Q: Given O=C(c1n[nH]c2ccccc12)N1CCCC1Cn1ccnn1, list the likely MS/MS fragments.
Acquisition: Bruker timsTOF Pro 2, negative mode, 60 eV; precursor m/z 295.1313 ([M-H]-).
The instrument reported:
        mz norm. int.
  117.0449        100
   68.0246         97
   88.0305         29
  116.0263         28
  142.0408          7
  115.0316          3
   90.0343          2
